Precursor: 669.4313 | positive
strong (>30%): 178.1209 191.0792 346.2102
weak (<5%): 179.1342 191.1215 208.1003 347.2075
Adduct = [2M+Na]+
Formula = C17H29N3O3
Precursor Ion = C34H58N6NaO6+
Smiles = CC(=O)N1CCC(NC(=O)NC2(CO)CC3CCC2CC3)CC1
Instrument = Bruker timsTOF Pro 2
Collision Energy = 60 eV
Ccs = 252.7
